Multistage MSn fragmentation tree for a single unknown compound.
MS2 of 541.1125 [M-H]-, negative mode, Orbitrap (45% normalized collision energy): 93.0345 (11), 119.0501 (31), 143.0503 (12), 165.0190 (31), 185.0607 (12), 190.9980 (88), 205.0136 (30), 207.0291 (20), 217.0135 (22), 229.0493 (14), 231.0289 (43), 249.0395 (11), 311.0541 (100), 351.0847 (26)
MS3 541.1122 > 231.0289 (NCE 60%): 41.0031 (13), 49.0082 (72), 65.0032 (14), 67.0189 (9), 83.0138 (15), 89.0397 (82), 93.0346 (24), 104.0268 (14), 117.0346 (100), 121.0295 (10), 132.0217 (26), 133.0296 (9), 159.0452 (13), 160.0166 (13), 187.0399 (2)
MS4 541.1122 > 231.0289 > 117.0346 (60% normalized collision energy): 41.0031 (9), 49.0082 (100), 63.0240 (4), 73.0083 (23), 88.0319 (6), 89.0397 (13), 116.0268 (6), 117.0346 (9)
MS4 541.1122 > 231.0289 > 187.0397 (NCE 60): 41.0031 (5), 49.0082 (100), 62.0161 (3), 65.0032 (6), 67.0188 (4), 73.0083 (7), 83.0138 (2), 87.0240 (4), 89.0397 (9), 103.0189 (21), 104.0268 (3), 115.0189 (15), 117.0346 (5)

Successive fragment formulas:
C30H21O10- -(C18H14O5)-> C12H7O5- -(C4H2O4)-> C8H5O-
C30H21O10- -(C18H14O5)-> C12H7O5- -(CO2)-> C11H7O3-
Give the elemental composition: C30H22O10
Identify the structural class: Phenylpropanoids and polyketides > Flavonoids > Biflavonoids and polyflavonoids
Where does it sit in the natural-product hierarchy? Shikimates and Phenylpropanoids; Flavonoids
Molecular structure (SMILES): O=C1CC(c2ccc(O)cc2)Oc2cc(O)c(-c3c(O)cc(O)c4c3OC(c3ccc(O)cc3)CC4=O)c(O)c21
Substance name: Rhusflavone
Anyone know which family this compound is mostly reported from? Anacardiaceae
